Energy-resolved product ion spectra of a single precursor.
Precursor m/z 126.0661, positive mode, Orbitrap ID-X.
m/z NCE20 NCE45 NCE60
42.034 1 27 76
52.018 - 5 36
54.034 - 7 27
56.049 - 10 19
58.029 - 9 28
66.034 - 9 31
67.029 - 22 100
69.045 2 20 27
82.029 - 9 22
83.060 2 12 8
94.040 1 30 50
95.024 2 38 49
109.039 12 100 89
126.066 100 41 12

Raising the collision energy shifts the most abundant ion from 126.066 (C5H8N3O+) to 67.029 (C3H3N2+).
Adduct	[M+H]+
Formula	C5H7N3O
Class	Organoheterocyclic compounds > Diazines > Pyrimidines and pyrimidine derivatives
Name	2-methoxypyrimidin-4-amine
Smiles	COc1nccc(N)n1
